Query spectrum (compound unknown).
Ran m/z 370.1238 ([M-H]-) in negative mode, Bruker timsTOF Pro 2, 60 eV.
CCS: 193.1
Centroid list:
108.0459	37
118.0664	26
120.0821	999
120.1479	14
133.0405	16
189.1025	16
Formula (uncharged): C19H21N3O3S
Output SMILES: Cc1ccc(C(=O)N2CSCC2C(=O)Nc2ccc(C)c(C)c2)c(=O)[nH]1
